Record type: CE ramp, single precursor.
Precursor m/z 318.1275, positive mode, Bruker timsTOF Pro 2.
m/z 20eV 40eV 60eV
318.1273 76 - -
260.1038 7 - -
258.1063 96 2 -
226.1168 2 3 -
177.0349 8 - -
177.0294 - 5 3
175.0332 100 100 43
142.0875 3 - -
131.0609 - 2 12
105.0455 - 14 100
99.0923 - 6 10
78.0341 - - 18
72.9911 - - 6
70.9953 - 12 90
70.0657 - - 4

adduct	[M+H]+
fragments	258.1063 C14H16N3S+, 175.0332 C9H7N2S+, 78.0341 C5H4N+
formula	C16H19N3O2S
smiles	COC(=O)C1CCCCN1Cc1csc(-c2ccccn2)n1
